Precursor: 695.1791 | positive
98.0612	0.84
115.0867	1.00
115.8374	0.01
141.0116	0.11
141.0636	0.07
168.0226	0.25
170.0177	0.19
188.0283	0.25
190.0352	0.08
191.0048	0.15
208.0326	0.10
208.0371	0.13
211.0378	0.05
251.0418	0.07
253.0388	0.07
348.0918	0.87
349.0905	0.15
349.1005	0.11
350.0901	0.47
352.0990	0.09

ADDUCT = [2M+H]+
NEUTRAL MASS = 347.0848
FORMULA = C14H16ClF2N3O3
RDBE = 7
GROUPS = lactam, urea, benzene ring, aryl chloride
SMILES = CN1CC(NC(=O)NCc2cc(Cl)ccc2OC(F)F)CC1=O
INSTRUMENT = Bruker timsTOF Pro 2
COLLISION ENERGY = 40 eV
CCS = 231.3
